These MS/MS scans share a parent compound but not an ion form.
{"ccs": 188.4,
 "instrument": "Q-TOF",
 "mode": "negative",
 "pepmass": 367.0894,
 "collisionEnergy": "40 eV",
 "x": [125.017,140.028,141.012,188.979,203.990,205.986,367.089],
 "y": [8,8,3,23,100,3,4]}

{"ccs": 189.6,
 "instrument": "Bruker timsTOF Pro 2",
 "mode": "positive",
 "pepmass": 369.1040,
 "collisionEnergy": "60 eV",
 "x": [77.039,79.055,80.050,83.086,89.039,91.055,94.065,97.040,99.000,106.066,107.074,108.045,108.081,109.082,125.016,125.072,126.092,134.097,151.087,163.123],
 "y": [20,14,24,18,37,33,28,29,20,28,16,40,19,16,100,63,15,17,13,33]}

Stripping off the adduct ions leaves 368.0967 from 367.0894 as [M-H]-; 368.0967 from 369.1040 as [M+H]+.
Question: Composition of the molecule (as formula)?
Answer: C17H21ClN2O3S
Question: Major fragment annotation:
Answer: from the [M-H]- precursor, 203.990 C7H7ClNO2S-; 188.979 C7H6ClO2S-; 125.017 C7H6Cl-
Question: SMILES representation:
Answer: Cc1ccc(Cl)cc1S(=O)(=O)Nc1onc(C2CCCCC2)c1C
